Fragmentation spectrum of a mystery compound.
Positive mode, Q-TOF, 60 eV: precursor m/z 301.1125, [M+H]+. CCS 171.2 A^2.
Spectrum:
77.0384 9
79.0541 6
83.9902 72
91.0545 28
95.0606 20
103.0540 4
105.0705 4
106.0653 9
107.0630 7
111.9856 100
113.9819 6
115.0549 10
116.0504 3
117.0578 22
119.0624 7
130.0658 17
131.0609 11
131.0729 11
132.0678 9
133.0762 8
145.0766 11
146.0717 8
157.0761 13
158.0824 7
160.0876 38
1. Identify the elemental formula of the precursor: C15H17N4OS+
2. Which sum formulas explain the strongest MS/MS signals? 160.0876 C9H10N3+, 157.0761 C10H9N2+, 131.0609 C8H7N2+, 130.0658 C9H8N+, 117.0578 C8H7N+, 111.9856 C4H2NOS+, 91.0545 C7H7+, 83.9902 C3H2NS+
3. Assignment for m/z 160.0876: C9H10N3+
4. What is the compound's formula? C15H16N4OS
5. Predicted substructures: amide; pyrrolidine; pyrazole
6. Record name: 3-(1-methyl-1H-pyrazol-5-yl)-8-(1,2-thiazole-3-carbonyl)-8-azabicyclo[3.2.1]oct-2-ene
7. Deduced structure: Cn1nccc1C1=CC2CCC(C1)N2C(=O)c1ccsn1
